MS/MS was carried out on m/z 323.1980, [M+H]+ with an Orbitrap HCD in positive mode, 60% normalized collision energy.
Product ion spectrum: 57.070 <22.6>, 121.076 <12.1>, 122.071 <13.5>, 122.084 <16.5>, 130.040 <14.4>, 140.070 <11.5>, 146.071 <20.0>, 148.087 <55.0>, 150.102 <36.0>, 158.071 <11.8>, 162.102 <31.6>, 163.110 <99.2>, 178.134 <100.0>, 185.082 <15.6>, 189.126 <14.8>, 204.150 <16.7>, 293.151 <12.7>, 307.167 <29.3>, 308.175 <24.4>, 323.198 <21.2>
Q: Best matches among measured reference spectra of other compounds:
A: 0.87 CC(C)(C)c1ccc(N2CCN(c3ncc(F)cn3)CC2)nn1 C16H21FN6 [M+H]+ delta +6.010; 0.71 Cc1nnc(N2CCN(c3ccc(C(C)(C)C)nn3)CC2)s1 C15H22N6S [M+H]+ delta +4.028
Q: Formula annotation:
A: C18H22N6
Q: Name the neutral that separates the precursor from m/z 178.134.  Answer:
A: C8H7N3
Q: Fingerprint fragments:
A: 57.070 = butyl cation
Q: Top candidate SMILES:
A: CC(C)(C)c1ccc(N2CCN(c3ccc(C#N)nc3)CC2)nn1
Q: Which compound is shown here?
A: 5-[4-(6-tert-butylpyridazin-3-yl)piperazin-1-yl]pyridine-2-carbonitrile
